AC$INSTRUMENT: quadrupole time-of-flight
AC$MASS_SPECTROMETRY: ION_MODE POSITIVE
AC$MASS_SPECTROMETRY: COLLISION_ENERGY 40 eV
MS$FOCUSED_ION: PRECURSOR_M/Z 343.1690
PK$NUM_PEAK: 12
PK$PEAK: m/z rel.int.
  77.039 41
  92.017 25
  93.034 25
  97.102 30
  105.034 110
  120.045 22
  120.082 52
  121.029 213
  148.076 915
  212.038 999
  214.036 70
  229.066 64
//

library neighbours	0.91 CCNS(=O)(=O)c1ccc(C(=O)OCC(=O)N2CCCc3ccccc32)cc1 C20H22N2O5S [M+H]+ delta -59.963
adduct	[M+H]+
candidate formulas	C16H26N2O4S (+1.2 ppm), C18H27ClO4 (+5.7 ppm), C20H18N6 (+7.1 ppm), C19H28ClFS (+9.6 ppm); 53 CHNOPSFCl formulas within 10 ppm
formula	C16H26N2O4S
precursor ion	C16H27N2O4S+
fragments	229.066 C9H13N2O3S+; 212.038 C9H10NO3S+; 148.076 C9H10NO+; 120.082 C8H10N+; 105.034 C7H5O+; 77.039 C6H5+
diagnostic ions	105.034 = benzoyl; 77.039 = phenyl
smiles	CCNS(=O)(=O)c1ccc(C(=O)NCC(O)CC(C)(C)C)cc1
name	4-(ethylsulfamoyl)-N-(2-hydroxy-4,4-dimethylpentyl)benzamide
